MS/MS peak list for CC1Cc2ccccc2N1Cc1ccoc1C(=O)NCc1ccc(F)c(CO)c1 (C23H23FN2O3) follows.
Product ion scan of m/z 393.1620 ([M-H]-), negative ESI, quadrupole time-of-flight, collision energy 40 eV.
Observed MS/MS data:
mass/charge Int. (%)
212.1060    4
182.0984    2
180.0454    9
150.0362    100
144.0818    35
142.0656    17
132.0837    4
132.0807    13
130.0660    9
122.0414    22
116.0524    5
116.0493    5
CCS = 200.5
